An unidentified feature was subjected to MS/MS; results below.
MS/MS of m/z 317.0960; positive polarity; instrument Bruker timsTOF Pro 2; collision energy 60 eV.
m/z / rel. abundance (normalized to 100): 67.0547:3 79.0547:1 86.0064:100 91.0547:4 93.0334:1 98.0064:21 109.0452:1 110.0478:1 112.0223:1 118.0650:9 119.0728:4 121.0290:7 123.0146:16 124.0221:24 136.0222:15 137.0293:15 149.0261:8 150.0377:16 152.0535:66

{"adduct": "[M+H]+", "neutral_mass": "316.0882", "precursor_ion": "C16H17N2O3S+", "formula": "C16H16N2O3S", "smiles": "O=C(O)c1ccc(C(=O)NC2(c3nccs3)CCCC2)cc1"}
